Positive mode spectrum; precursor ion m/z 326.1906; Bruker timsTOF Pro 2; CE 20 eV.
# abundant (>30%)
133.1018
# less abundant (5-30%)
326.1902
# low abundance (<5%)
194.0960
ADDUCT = [M+H]+
CANDIDATE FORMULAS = C16H24F5N (+1.3 ppm), C16H27N3O2S (+2.8 ppm), C11H28ClN7S (+5.5 ppm), C11H25F2N7S (-8.3 ppm), C13H23N7O3 (-9.0 ppm); 26 CHNOPSFCl formulas within 10 ppm
FORMULA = C16H27N3O2S
RDBE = 5
GROUPS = tertiary amine, sulfonamide, benzene ring, piperidine
NAME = N-({1-[(2,4,6-trimethylphenyl)methyl]piperidin-3-yl}methyl)aminosulfonamide
SMILES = Cc1cc(C)c(CN2CCCC(CNS(N)(=O)=O)C2)c(C)c1
